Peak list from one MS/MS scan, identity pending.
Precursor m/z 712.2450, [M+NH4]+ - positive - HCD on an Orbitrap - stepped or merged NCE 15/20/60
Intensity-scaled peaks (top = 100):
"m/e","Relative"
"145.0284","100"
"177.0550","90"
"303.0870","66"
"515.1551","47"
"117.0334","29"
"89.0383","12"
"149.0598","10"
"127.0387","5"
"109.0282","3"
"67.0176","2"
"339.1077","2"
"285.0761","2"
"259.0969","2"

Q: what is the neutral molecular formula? C32H38O17
What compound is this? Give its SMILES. COc1cc(C=CC(=O)OCC2OC(CO)(OC3OC(CO)C(O)C(O)C3O)C(OC(=O)C=Cc3ccc(O)c(OC)c3)C2O)ccc1O
Name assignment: helonioside A
Taxonomic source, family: Smilacaceae
